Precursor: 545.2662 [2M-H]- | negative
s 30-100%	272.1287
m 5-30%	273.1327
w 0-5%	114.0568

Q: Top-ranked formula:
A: C16H19NO3
Q: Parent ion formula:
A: C32H37N2O6-
Q: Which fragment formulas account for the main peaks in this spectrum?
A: 272.1287 C16H18NO3-
Q: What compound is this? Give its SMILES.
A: O=C(O)C1CCN(C(=O)Cc2ccc3c(c2)CCC3)C1
Q: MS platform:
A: Bruker timsTOF Pro 2
Q: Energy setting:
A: 20 eV
Q: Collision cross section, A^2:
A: 228.1
